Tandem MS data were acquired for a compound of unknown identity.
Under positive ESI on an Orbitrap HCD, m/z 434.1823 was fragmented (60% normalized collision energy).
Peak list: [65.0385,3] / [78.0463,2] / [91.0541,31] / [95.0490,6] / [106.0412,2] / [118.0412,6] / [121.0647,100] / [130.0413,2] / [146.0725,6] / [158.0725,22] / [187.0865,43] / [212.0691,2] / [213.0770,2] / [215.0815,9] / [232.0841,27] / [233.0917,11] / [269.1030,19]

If [M+H]+ is correct, the neutral compound is 434.1823 - 1.0073 = 433.1750 Da.
We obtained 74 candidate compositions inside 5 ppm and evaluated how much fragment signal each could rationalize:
C23H23N5O4 0.0 ppm, 100%
C18H24ClN9O2 +2.0 ppm, 100%
C17H24N9O3P +2.4 ppm, 100%
C20H24FN5O5 -2.6 ppm, 100%
Tie-break: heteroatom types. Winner C23H23N5O4 (0.0 ppm, RDBE 15); runner-up C18H24ClN9O2 needs more element kinds.
Reading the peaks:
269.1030 C14H13N4O2+, loss of C9H11NO2
121.0647 C8H9O+, loss of C15H15N5O3
118.0412 C8H6O+, loss of C15H18N5O3
95.0490 C6H7O+, loss of C17H17N5O3
91.0541 C7H7+, loss of C16H17N5O4; benzyl/tropylium
Explained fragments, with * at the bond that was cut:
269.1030 *Cn1ncn2nc(-c3ccc(OCC)cc3)cc2c1=O
91.0541 *Cc1cccc(*)c1
Confirmed: c1c(-c2ccc(OCC)cc2)nn2cnn(CC(=O)NCc3cccc(OC)c3)c(=O)c12 (C23H23N5O4).
